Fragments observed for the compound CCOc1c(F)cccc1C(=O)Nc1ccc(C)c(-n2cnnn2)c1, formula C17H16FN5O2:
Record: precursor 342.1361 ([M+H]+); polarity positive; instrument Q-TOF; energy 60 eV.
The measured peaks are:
strong (>30%): 83.030 139.021
medium (5-30%): 91.055 109.045 111.025 133.065 146.072 148.088 149.040
weak (<5%): 77.039 101.039 104.050 106.066 107.073 109.029 131.061 132.046 139.057
Ion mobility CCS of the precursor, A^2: 188.0
